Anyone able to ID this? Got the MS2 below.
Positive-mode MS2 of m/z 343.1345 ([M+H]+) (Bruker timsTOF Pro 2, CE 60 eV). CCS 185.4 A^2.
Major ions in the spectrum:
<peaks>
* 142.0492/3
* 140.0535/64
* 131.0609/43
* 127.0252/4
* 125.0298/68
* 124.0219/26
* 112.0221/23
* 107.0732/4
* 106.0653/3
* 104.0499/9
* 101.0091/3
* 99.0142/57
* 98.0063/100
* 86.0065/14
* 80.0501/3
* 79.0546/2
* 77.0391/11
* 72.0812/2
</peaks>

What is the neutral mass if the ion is [M+H]+? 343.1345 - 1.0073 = 342.1272 Da.
Candidate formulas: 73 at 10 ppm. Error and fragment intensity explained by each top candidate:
C13H19FN6O2S -0.6 ppm, 100%
C14H23N4O2PS -2.1 ppm, 100%
C15H23ClN4OS -2.6 ppm, 98%
C16H18N6OS +2.8 ppm, 98%
Coverage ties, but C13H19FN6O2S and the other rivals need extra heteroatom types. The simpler C16H18N6OS is right (+2.8 ppm; RDBE 11).
Observed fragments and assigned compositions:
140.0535 C7H10NS+, loss of C9H9N5O
125.0298 C6H7NS+, loss of C10H12N5O
124.0219 C6H6NS+, loss of C10H13N5O
112.0221 C5H6NS+, loss of C11H13N5O
104.0499 C7H6N+, loss of C9H13N5OS
86.0065 C3H4NS+, loss of C13H15N5O
77.0391 C6H5+, loss of C10H14N6OS; phenyl
Observed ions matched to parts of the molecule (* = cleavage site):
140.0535 *C(C)(CC)c1nccs1
112.0221 *C(*)(C)c1nccs1
86.0065 *c1nccs1
77.0391 *c1ccc(*)cc1
The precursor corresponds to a C16H18N6OS species with structure CCC(C)(NC(=O)Cc1ccc(-n2cnnn2)cc1)c1nccs1.
